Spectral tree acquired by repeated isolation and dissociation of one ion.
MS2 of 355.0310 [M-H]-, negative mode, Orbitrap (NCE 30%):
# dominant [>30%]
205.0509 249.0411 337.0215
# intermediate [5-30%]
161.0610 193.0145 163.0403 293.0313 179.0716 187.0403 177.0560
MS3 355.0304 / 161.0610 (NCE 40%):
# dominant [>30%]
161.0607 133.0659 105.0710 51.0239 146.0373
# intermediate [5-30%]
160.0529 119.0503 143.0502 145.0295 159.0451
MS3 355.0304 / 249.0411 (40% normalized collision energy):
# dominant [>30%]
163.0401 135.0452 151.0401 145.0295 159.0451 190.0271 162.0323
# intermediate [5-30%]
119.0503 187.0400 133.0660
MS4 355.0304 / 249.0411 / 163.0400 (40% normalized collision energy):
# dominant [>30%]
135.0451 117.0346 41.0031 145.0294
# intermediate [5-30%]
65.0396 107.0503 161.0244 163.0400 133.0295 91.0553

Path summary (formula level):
C14H11O11-, minus C2H2O5 gives C12H9O6-, minus C3H2O3 gives C9H7O3-
{"formula": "C14H12O11", "name": "(2R)-2-[(3S)-3-carboxy-5,6,7-trihydroxy-1-oxo-3,4-dihydro-1H-2-benzopyran-4-yl]butanedioic acid", "smiles": "O=C(O)CC(C(=O)O)C1c2c(cc(O)c(O)c2O)C(=O)OC1C(=O)O", "reported_from": "Phyllanthus emblica, Terminalia chebula, Terminalia citrina"}
